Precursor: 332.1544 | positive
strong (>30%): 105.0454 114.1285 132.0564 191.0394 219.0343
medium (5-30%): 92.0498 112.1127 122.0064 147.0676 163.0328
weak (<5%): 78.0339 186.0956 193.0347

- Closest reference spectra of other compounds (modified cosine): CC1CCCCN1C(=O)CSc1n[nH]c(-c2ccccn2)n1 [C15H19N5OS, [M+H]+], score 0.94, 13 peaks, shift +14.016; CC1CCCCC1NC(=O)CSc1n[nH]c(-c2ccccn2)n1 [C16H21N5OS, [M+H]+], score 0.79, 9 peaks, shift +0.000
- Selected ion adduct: [M+H]+
- Write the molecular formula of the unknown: C16H21N5OS
- Which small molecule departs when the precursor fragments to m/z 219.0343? C7H15N
- Identify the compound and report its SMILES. CC1CCCC(C)N1C(=O)CSc1n[nH]c(-c2ccccn2)n1
- Which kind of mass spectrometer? Bruker timsTOF Pro 2
- Collision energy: 40 eV
- CCS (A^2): 183.1
